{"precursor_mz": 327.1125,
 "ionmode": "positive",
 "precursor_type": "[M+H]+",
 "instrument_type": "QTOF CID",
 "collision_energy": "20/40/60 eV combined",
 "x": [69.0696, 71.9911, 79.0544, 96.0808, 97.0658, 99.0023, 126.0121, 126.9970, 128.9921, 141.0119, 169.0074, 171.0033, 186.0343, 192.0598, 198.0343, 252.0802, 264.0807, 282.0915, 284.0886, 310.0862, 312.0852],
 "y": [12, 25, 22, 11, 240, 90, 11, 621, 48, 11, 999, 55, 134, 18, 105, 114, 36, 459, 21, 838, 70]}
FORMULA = C13H18N4O4S
SMILES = CC(=O)Nc1nc(C(=O)NCC2(C(N)=O)CCOCC2)cs1
NAME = N-[(4-carbamoyloxan-4-yl)methyl]-2-acetamido-1,3-thiazole-4-carboxamide
